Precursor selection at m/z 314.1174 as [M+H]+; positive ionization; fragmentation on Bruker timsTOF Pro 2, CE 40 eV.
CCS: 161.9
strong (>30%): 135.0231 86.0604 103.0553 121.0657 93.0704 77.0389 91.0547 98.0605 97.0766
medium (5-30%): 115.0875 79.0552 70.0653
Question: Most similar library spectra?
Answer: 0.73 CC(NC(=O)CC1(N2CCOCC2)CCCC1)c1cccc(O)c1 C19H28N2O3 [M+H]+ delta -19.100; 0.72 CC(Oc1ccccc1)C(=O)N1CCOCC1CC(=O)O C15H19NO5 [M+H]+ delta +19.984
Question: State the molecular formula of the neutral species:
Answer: C13H19N3O4S
Question: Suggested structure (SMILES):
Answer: O=C1CCN(S(=O)(=O)N2CCCC2c2ccco2)CCN1
